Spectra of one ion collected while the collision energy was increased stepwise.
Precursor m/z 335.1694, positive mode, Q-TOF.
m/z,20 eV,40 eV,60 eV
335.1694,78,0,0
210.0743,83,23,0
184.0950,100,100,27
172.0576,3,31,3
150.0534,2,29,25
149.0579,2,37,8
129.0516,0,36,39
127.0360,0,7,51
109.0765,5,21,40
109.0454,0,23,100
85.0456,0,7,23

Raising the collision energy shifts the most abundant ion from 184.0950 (C7H13F3NO+) to 109.0454 (C4H7F2O+).
Q: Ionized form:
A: [M+H]+
Q: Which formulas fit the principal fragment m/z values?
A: 210.0743 C8H11F3NO2+; 184.0950 C7H13F3NO+; 150.0534 C6H7F3N+; 149.0579 C7H8F3+; 129.0516 C7H7F2+; 127.0360 C4H6F3O+; 109.0765 C6H9N2+; 109.0454 C4H7F2O+
Q: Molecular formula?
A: C14H21F3N4O2
Q: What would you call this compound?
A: N-[2-(1-methyl-1H-pyrazol-4-yl)ethyl]-4-(2,2,2-trifluoro-1-hydroxyethyl)piperidine-1-carboxamide
Q: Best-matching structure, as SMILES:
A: Cn1cc(CCNC(=O)N2CCC(C(O)C(F)(F)F)CC2)cn1
